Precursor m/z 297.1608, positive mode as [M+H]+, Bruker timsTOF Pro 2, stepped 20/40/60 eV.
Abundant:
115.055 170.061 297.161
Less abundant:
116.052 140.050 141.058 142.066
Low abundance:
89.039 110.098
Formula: C18H20N2O2
Smiles: N#CC1(c2ccc(C(=O)N3CC(C4CCOC4)C3)cc2)CC1
